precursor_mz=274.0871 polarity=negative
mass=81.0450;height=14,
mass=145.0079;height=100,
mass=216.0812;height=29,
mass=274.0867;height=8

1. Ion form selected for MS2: [M-H]-
2. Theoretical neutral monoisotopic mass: 275.0940
3. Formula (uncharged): C10H17N3O4S
4. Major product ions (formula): 216.0812 C8H14N3O2S-; 145.0079 C4H5N2O2S-; 81.0450 C4H5N2-
5. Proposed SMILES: CCC(C)N(CC(=O)O)S(=O)(=O)c1ccnn1C
6. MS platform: Bruker timsTOF Pro 2
7. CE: 20 eV
8. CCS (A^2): 224.8
